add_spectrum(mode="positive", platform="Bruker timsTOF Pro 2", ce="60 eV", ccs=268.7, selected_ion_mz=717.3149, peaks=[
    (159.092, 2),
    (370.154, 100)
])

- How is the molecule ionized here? [2M+Na]+
- Formula: C21H21N3O2
- Formula, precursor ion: C42H42N6NaO4+
- Resolved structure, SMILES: COc1ccccc1C1(C(=O)NCc2nccn2-c2ccccc2)CC1
